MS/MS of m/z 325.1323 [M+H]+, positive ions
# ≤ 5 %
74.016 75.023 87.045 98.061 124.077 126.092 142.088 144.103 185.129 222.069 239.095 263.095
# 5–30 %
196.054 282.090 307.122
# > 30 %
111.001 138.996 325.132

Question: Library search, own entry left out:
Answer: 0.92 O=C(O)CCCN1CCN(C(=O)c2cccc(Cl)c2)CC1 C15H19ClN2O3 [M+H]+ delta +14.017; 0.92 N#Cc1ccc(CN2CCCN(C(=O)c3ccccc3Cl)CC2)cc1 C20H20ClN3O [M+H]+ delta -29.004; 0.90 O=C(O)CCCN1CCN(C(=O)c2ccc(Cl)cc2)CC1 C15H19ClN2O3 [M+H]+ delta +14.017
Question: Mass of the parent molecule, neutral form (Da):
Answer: 324.1241
Question: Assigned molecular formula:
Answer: C16H21ClN2O3
Question: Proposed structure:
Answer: O=C(O)CCCN1CCCN(C(=O)c2ccc(Cl)cc2)CC1
Question: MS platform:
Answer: Bruker timsTOF Pro 2
Question: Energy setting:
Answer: stepped 20/40/60 eV
Question: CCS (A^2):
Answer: 176.1
